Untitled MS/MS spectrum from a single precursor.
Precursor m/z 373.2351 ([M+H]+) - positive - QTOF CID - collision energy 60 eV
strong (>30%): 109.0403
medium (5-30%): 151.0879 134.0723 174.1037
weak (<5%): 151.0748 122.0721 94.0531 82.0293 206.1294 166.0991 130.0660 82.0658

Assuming [M+H]+, subtracting the adduct gives 373.2351 - 1.0073 = 372.2278 Da for the neutral.
44 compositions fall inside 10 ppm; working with C19H28N6O2 (+1.2 ppm; RDBE 9).
Main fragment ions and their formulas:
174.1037 C10H12N3+, loss of C9H17N3O2
151.0879 C8H11N2O+, loss of C11H18N4O
134.0723 C7H8N3+, loss of C12H21N3O2
122.0721 C6H8N3+, loss of C13H21N3O2
109.0403 C5H5N2O+, loss of C14H24N4O
Fragmentation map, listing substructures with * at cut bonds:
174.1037 *CC1CC(*)CN1c1cc(C)ncn1
151.0879 *C(=O)c1cnn(CCC)c1C
122.0721 *CN(*)c1cc(C)ncn1
109.0403 *C(=O)c1cnn(*)c1C
Formula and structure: C19H28N6O2; n1(CCC)ncc(C(=O)NCC2CC(OC)CN2c2cc(C)ncn2)c1C
